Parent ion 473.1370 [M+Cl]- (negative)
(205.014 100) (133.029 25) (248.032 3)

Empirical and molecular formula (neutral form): C25H26O7. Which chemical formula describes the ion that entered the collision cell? C25H26ClO7-. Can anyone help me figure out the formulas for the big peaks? 248.032 C12H8O6-, 133.029 C8H5O2-. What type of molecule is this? Lipids and lipid-like molecules > Fatty Acyls > Fatty acid esters. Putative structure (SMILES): COC(=O)C1(Cc2ccc(O)c(CC=C(C)C)c2)OC(=O)C(OC)=C1c1ccc(O)cc1. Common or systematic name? 2-O-methylbutyrolactone I. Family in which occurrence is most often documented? Trichocomaceae. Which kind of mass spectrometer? Orbitrap ID-X. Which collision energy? 60% (normalized).
